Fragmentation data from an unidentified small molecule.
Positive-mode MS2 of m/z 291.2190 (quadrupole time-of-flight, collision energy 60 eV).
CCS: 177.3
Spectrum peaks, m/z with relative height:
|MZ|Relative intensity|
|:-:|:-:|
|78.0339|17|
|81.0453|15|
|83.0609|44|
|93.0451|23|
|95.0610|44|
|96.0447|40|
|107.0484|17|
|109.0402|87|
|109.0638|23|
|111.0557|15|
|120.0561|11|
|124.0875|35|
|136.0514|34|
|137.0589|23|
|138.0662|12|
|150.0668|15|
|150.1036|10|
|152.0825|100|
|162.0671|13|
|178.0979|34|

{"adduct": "[M+H]+", "neutral_mass": "290.2107", "precursor_ion": "C16H27N4O+", "fragments": "152.0825 C7H10N3O+, 109.0402 C5H5N2O+, 83.0609 C4H7N2+", "formula": "C16H26N4O", "smiles": "COc1ccnc(N2CCN(CCC3CCCC3)CC2)n1"}
